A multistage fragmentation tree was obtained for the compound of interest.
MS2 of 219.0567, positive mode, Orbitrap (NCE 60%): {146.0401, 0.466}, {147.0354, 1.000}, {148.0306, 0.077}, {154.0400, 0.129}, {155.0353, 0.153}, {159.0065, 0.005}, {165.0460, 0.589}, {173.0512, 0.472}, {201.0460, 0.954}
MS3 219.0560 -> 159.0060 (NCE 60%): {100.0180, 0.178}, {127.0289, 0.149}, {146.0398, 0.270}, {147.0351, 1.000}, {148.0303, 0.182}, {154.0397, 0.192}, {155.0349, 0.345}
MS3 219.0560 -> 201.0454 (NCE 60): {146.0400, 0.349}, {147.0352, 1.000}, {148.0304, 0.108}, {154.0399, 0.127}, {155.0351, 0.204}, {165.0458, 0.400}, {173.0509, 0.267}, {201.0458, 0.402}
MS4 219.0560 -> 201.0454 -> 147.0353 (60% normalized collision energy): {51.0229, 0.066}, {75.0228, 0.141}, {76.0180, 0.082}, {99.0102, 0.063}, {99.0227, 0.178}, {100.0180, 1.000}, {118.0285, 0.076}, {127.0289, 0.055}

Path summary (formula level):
C11H8FN2O2+ -(H2O)-> C11H6FN2O+ -(C3H2O)-> C8H4FN2+
Which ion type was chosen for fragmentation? [M+H]+. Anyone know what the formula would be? C11H7FN2O2. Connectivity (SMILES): O=C(O)c1c(F)cccc1-c1ncccn1.
